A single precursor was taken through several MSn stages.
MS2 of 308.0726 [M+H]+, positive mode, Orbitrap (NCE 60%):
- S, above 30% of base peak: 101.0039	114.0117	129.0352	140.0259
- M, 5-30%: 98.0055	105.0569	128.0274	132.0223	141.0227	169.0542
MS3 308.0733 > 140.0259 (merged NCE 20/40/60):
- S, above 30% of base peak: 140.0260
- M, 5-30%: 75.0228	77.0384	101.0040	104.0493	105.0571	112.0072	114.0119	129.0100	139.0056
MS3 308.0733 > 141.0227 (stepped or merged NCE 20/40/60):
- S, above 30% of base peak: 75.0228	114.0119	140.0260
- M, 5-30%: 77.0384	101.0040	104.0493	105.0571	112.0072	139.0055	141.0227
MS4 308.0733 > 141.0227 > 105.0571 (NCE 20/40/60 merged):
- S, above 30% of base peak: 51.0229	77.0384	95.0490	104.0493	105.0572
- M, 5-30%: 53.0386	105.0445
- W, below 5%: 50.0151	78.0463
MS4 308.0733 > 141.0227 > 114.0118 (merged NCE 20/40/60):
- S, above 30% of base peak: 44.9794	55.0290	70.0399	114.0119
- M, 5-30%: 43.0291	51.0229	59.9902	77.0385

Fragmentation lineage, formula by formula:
C13H15ClN5S+ -(C6H8N4S)-> C7H7ClN+
C13H15ClN5S+ -(C9H10ClN)-> C4H5N4S+ -(CHN)-> C3H4N3S+
Q: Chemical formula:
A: C13H14ClN5S
Q: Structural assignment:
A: CCn1c(CNc2ccc(Cl)cc2)nnc1SCC#N
